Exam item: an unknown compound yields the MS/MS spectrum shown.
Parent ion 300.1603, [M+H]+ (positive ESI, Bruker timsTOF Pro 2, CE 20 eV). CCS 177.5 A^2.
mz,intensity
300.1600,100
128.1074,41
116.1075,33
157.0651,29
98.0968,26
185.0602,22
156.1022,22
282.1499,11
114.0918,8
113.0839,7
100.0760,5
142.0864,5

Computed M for [M+H]+: 300.1603 - 1.0073 = 299.1530
Got 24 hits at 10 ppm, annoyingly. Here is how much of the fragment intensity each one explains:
C9H23FN5O3P +2.6 ppm, 100%
C18H21NO3 +2.9 ppm, 100%
C8H19F2N7O3 +4.3 ppm, 100%
Equal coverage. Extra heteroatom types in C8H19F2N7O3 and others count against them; C18H21NO3 stands (+2.9 ppm, RDBE 9).
Major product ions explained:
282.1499 C18H20NO2+, loss of water (H2O)
185.0602 C12H9O2+, loss of C6H13NO
157.0651 C11H9O+, loss of C7H13NO2
156.1022 C8H14NO2+, loss of C10H8O
128.1074 C7H14NO+, loss of C11H8O2
116.1075 C6H14NO+, loss of C12H8O2
114.0918 C6H12NO+, loss of C12H10O2
113.0839 C6H11NO+, loss of C12H11O2
98.0968 C6H12N+, loss of C12H10O3
Substructures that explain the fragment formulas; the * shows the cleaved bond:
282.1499 *C(C)CN(CC(*)C)C(=O)COc1ccc2ccccc2c1
185.0602 *C(=O)COc1ccc2ccccc2c1
157.0651 *COc1ccc2ccccc2c1
156.1022 *CC(=O)N1CC(C)OC(C)C1
In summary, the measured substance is CC1CN(C(=O)COc2ccc3ccccc3c2)CC(C)O1, of composition C18H21NO3.
